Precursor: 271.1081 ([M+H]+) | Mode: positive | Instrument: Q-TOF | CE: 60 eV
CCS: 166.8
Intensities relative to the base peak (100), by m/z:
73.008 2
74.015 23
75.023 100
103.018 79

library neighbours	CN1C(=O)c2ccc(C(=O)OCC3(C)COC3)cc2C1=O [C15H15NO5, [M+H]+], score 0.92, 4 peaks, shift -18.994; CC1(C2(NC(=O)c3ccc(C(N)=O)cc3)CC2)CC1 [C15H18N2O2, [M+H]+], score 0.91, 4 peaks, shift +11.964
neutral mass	270.1004
formula	C15H14N2O3
smiles	CN1C(=O)c2ccc(C(=O)N3CC4(CC4)C3)cc2C1=O
